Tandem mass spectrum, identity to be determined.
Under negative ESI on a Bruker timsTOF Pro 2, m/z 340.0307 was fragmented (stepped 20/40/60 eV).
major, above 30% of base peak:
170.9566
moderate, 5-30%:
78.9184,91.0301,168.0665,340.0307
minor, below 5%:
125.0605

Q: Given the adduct [M-H]-, what is the neutral mass? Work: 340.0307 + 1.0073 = 341.0380 Da.
The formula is C13H16BrN3O3 (+1.4 ppm, RDBE 7).
What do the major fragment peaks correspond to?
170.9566 C5H4BrN2-, loss of C8H11NO3
168.0665 C8H10NO3-, loss of C5H5BrN2
91.0301 C5H3N2-, loss of C8H12BrNO3
78.9184 Br-, loss of C13H15N3O3; bromide
For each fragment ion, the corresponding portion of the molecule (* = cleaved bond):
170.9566 *Nc1ccncc1Br
168.0665 *C(=O)NC1CCC(C(=O)O)CC1
91.0301 *Nc1ccncc1*
Name: 4-{[(3-bromopyridin-4-yl)carbamoyl]amino}cyclohexane-1-carboxylic acid; Formula: C13H16BrN3O3; SMILES: O=C(Nc1ccncc1Br)NC1CCC(C(=O)O)CC1
